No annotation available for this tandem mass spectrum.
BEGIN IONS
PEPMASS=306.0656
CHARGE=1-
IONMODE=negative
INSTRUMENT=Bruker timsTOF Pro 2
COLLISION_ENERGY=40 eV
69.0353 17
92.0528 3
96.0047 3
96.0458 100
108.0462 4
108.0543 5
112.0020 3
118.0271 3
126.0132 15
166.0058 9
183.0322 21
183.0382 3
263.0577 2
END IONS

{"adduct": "[M-H]-", "neutral_mass": "307.0724", "formula": "C14H14ClN3O3", "groups": "amide, aniline nitrogen, urea, benzene ring, furan, aryl chloride", "smiles": "NC(=O)NC(=O)CN(Cc1ccco1)c1ccc(Cl)cc1", "name": "{2-[(4-chlorophenyl)[(furan-2-yl)methyl]amino]acetyl}urea"}
